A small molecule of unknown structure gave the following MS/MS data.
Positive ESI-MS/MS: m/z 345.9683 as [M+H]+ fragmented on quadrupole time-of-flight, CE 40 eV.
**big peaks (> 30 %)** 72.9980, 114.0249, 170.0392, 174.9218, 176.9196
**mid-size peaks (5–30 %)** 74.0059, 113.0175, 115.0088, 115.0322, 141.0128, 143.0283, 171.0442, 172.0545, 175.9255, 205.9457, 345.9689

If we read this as [M+H]+, the neutral should be 345.9683 - 1.0073 = 344.9610 Da.
The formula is C11H12BrN3OS2 (+1.5 ppm, RDBE 7).
Diagnostic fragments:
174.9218 C5H4BrS+, loss of C6H9N3OS
172.0545 C6H10N3OS+, loss of C5H3BrS
170.0392 C6H8N3OS+, loss of C5H5BrS
143.0283 C5H7N2OS+, loss of C6H6BrNS
141.0128 C5H5N2OS+, loss of C6H8BrNS
114.0249 C4H6N2S+, loss of C7H7BrNOS
113.0175 C4H5N2S+, loss of C7H8BrNOS
Parts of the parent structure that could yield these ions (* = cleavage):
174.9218 *Cc1cc(Br)cs1
172.0545 *N(C)C(=O)c1cnc(NC)s1
170.0392 *N(C)C(=O)c1cnc(NC)s1
143.0283 *C(=O)c1cnc(NC)s1
The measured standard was N-[(4-bromothiophen-2-yl)methyl]-N-methyl-2-(methylamino)-1,3-thiazole-5-carboxamide (C11H12BrN3OS2), SMILES c1(NC)ncc(C(=O)N(C)Cc2cc(Br)cs2)s1.
